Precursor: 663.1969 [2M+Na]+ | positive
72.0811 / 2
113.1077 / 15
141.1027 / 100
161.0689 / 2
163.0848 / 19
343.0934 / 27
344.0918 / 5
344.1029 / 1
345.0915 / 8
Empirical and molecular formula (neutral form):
C15H17ClN4O2
MS2 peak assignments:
163.0848 C7H12N2NaO+, 141.1027 C7H13N2O+, 113.1077 C6H13N2+
Annotation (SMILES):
CN1CCC(N(C)Cc2nc(-c3cccc(Cl)c3)no2)C1=O
MS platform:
Bruker timsTOF Pro 2
Energy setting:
60 eV
Collision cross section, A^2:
231.8
